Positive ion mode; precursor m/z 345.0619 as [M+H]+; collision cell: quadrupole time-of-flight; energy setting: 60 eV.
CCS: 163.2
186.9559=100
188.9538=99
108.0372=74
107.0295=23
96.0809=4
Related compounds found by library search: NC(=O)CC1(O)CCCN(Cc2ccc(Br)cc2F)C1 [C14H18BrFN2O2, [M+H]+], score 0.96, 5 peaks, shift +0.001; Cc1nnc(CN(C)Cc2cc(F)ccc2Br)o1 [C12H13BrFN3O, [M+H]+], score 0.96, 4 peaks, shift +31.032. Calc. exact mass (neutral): 344.0536. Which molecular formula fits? C14H18BrFN2O2. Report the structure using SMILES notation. NC(=O)CC1(O)CCCN(Cc2ccc(F)cc2Br)C1. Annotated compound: 2-{1-[(2-bromo-4-fluorophenyl)methyl]-3-hydroxypiperidin-3-yl}acetamide.
